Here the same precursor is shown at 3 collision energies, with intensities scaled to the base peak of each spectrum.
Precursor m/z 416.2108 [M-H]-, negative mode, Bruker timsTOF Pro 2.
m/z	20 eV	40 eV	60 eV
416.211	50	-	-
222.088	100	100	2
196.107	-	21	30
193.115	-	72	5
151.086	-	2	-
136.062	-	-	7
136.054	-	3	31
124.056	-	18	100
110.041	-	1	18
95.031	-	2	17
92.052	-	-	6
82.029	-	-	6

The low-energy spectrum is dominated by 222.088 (C10H12N3O3-), the high-energy spectrum by 124.056 (C7H7FN-).
{"fragments": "222.088 C10H12N3O3-, 196.107 C9H14N3O2-, 193.115 C11H14FN2-, 124.056 C7H7FN-, 110.041 C6H5FN-, 95.031 C6H4F-", "formula": "C21H28FN5O3", "smiles": "CC1CN(c2cccc(F)c2)CCN1C(=O)NCC1CCCC12NC(=O)N(C)C2=O"}
